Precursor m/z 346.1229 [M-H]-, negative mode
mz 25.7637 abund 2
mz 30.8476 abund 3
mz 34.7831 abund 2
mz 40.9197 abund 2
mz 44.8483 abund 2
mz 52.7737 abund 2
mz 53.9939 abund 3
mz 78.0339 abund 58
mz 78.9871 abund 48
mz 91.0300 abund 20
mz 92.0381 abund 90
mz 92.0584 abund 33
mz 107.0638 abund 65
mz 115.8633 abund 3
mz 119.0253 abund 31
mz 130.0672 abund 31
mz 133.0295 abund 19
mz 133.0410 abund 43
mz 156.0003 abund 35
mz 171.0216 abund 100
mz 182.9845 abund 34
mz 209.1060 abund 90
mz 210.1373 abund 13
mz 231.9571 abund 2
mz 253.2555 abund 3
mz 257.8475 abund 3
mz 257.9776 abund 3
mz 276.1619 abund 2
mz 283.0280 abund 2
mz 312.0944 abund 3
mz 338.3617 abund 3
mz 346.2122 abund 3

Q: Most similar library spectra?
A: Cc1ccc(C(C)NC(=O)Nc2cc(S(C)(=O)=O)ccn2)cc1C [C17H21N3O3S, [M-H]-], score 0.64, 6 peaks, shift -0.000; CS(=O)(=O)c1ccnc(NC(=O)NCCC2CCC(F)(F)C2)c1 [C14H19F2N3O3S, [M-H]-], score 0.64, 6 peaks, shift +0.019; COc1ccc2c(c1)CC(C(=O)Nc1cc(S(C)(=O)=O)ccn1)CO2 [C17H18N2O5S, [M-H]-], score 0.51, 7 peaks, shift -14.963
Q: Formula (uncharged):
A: C17H21N3O3S
Q: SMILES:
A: c1(NC(=O)N(C)Cc2c(C)cccc2C)cc(S(C)(=O)=O)ccn1
Q: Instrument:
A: Bruker timsTOF Pro 2
Q: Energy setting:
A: 60 eV
Q: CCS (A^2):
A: 188.3
